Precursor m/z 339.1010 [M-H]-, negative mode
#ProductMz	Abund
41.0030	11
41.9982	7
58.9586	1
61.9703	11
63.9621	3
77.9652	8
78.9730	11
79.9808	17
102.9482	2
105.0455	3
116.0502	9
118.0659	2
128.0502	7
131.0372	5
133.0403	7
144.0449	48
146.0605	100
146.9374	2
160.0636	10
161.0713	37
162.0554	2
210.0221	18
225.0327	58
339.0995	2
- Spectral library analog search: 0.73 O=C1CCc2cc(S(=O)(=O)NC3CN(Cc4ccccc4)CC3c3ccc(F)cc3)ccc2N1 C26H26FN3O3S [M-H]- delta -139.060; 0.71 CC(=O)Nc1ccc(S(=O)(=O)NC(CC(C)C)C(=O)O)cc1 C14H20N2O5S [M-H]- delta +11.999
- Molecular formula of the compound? C15H20N2O5S
- Fragmentation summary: 225.0327 C9H9N2O3S-; 210.0221 C9H8NO3S-; 146.0605 C9H8NO-; 144.0449 C9H6NO-; 79.9808 H2NO2S-; 78.9730 HNO2S-; 61.9703 NOS-; 41.0030 C2HO-
- Lost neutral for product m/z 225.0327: C6H10O2
- What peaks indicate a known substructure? 41.9982 = cyanate
- Groups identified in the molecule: carboxylic acid, lactam, sulfonamide, benzene ring
- Deduced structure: c1cc2c(cc1S(=O)(=O)NC(CCCC)C(=O)O)CCC(=O)N2
- Annotated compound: N-[(2-oxo-1,2,3,4-tetrahydroquinolin-6-yl)sulfonyl]norleucine
- Which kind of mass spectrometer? Orbitrap ID-X, MSn scans merged into one pseudo-MS2
- CE: merged NCE 20/30/40/60
